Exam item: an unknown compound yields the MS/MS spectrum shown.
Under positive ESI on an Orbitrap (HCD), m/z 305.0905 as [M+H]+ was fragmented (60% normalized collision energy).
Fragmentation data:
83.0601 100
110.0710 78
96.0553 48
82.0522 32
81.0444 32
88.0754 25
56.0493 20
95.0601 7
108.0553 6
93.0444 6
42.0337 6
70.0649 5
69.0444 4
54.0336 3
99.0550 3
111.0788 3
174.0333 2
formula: C10H16N4O5S
smiles: Cn1nccc1C(NS(=O)(=O)N1CCOCC1)C(=O)O
